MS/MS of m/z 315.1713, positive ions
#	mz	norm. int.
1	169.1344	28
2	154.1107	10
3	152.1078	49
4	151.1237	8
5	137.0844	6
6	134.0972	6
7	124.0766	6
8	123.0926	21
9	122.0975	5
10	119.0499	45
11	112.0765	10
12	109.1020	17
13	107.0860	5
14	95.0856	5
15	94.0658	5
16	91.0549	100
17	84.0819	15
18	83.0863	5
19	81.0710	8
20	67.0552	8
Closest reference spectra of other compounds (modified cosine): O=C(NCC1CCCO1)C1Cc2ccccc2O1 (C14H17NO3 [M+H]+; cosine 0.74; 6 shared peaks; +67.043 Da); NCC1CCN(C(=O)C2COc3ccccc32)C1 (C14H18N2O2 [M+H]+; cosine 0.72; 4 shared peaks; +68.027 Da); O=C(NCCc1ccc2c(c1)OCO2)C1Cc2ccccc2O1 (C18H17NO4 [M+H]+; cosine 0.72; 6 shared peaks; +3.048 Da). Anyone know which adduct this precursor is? [M+H]+. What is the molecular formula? C18H22N2O3. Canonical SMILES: O1CCC(c2noc(C3Cc4ccccc4O3)n2)C1C(C)(C)C. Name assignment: rac-3-[(2R,3S)-2-tert-butyloxolan-3-yl]-5-(2,3-dihydro-1-benzofuran-2-yl)-1,2,4-oxadiazole. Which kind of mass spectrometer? Bruker timsTOF Pro 2. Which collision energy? 40 eV. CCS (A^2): 173.4.
